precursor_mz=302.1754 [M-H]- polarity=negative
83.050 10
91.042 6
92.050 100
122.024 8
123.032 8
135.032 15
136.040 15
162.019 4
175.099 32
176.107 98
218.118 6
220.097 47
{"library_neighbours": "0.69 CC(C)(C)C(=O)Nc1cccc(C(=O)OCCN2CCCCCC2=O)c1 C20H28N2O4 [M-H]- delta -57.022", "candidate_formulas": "C13H26ClN5O (+0.3 ppm), C12H26N5O2P (+0.9 ppm), C8H23F2N7O3 (-1.2 ppm), C16H27F2NS (-1.8 ppm), C18H25NO3 (-2.5 ppm); 8 CHNOPSFCl formulas within 5 ppm", "formula": "C18H25NO3", "groups": "ester; amide; benzene ring", "smiles": "CCCCC(=O)Nc1ccc(C(=O)OC2CCCCC2)cc1", "instrument": "Orbitrap ID-X", "collision_energy": "NCE 60%"}
